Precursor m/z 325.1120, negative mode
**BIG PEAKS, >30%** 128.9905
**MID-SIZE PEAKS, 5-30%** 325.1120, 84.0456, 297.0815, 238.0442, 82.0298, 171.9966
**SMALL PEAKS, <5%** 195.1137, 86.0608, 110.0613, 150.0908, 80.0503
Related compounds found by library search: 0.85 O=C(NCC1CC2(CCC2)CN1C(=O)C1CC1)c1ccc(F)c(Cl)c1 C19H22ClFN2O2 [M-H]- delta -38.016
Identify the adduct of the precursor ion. [M-H]-
Enter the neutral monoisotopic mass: 326.1197
Formula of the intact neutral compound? C16H20ClFN2O2
Main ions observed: 297.0815 C14H15ClFN2O2-, 128.9905 C6H3ClF-, 84.0456 C4H6NO-
Propose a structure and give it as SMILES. O=C(NC1CCCC1N1CCC(O)C1)c1ccc(F)c(Cl)c1
What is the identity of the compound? 3-chloro-4-fluoro-N-[(1R,2S)-2-(3-hydroxypyrrolidin-1-yl)cyclopentyl]benzamide
Instrument: Bruker timsTOF Pro 2
Collision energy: 40 eV
Collision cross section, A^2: 176.1
